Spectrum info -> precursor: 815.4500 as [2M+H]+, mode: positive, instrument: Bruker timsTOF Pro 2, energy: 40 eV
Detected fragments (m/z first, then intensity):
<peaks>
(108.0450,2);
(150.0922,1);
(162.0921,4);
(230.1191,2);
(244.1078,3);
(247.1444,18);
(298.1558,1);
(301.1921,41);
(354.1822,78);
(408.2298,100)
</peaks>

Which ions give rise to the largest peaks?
408.2298 C24H30N3O3+; 354.1822 C20H24N3O3+; 247.1444 C14H19N2O2+; 162.0921 C10H12NO+
Which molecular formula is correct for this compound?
C24H29N3O3
Index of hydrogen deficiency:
12
Name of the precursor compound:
3-cyclohexaneamido-N-{[6-(cyclopropylmethoxy)pyridin-3-yl]methyl}benzamide
Can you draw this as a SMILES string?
O=C(NCc1ccc(OCC2CC2)nc1)c1cccc(NC(=O)C2CCCCC2)c1
